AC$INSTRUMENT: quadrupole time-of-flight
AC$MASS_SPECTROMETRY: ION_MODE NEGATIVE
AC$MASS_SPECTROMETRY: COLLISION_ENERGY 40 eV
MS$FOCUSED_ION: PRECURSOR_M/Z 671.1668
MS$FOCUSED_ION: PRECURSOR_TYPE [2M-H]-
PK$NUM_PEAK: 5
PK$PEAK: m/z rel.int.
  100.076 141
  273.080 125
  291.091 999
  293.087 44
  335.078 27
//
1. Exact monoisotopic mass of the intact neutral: 336.0877
2. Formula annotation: C16H17ClN2O4
3. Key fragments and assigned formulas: 291.091 C15H16ClN2O2-; 273.080 C15H14ClN2O-; 100.076 C5H10NO-
4. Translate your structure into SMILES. CC(C)C(C(=O)O)C(=O)NCc1cc(-c2ccc(Cl)cc2)no1
